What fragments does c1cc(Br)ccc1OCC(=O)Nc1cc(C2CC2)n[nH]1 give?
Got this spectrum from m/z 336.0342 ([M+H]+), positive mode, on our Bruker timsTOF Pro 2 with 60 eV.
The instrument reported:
80.0503 100
95.0612 15 C5H7N2+
96.0565 75 C4H6N3+
108.0566 16 C5H6N3+
122.0718 66 C6H8N3+
123.0794 66
154.9498 53 C6H4Br+
Collision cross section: 179.1
